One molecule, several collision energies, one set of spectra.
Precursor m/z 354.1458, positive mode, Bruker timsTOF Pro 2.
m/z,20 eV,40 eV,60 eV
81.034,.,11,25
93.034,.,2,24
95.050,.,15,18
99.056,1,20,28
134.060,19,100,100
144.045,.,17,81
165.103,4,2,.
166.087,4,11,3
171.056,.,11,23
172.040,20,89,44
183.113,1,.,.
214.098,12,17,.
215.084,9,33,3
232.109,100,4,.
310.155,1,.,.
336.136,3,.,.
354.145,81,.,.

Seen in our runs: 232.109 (C12H14N3O2+) tops the low-energy scan, 134.060 (C8H8NO+) tops the high-energy scan.
ADDUCT: [M+H]+
FRAGMENTS: 232.109 C12H14N3O2+; 214.098 C12H12N3O+; 172.040 C10H6NO2+; 171.056 C10H7N2O+; 166.087 C9H12NO2+; 144.045 C9H6NO+; 134.060 C8H8NO+; 99.056 C4H7N2O+
FORMULA: C19H19N3O4
SMILES: O=C1NCCN(C(=O)CCc2ccoc2)C1Cc1nc2ccccc2o1
NAME: 3-[(1,3-benzoxazol-2-yl)methyl]-4-[3-(furan-3-yl)propanoyl]piperazin-2-one
